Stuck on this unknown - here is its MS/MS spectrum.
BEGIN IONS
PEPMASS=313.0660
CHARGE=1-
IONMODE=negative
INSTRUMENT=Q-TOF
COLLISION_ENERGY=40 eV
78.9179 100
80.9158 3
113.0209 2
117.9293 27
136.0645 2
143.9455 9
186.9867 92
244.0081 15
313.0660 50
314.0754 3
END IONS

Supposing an [M-H]- ion, M works out to 313.0660 + 1.0073 = 314.0733 Da.
Allowing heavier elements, C12H19BrN4O fits at -3.0 ppm (RDBE 5).
Diagnostic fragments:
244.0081 C8H11BrN3O-, loss of C4H7N
186.9867 C6H8BrN2-, loss of C6H10N2O
78.9179 Br-, loss of C12H18N4O; bromide
Fragments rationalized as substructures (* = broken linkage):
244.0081 *N(C)C(=O)c1[nH]nc(C(C)C)c1Br
186.9867 *c1[nH]nc(C(C)C)c1Br
ID: CC(C)c1n[nH]c(C(=O)N(C)C2CCNC2)c1Br  FORMULA: C12H19BrN4O
